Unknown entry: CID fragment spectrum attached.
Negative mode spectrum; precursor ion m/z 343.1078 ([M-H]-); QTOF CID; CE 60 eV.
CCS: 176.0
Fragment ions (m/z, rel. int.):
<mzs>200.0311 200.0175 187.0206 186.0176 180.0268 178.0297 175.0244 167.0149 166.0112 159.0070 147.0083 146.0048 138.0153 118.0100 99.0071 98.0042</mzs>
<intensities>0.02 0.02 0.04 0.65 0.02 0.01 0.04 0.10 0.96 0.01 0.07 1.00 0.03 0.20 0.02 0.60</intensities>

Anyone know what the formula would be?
C16H16F4N2O2
Which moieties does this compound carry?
amide; benzene ring; pyrrolidine; trifluoromethyl; aryl fluoride
Molecular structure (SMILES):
O=C(Nc1cc(C(F)(F)F)ccc1F)C1CCCN1C(=O)C1CC1
